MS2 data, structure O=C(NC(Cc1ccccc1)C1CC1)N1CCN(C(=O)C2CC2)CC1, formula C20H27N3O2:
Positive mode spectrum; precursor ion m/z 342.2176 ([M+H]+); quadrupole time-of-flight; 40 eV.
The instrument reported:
strong (>30%): 91.0552 [C7H7+] 87.0927 [C4H11N2+]
medium (5-30%): 155.1188 [C8H15N2O+] 145.1019 [C11H13+] 117.0713 [C9H9+] 113.0716 [C5H9N2O+]
weak (<5%): 181.0977 [C9H13N2O2+] 143.0866 [C11H11+] 130.0781 [C10H10+] 105.0708 [C8H9+] 69.0349 [C4H5O+]
Ion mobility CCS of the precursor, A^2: 185.9
